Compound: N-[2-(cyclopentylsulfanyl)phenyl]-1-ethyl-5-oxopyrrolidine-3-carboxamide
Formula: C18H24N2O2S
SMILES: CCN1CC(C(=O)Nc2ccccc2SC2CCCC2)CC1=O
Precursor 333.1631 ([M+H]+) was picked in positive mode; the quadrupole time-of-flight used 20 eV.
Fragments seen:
BEGIN PEAKS
m/z:84.0455; relInt:26
m/z:112.0767; relInt:208
m/z:126.0383; relInt:97
m/z:140.0714; relInt:118
m/z:190.0333; relInt:58
m/z:194.1007; relInt:286
m/z:208.0435; relInt:632
m/z:247.0899; relInt:26
m/z:265.1014; relInt:1000
m/z:276.1061; relInt:331
m/z:333.1646; relInt:946
END PEAKS
Collision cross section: 187.2
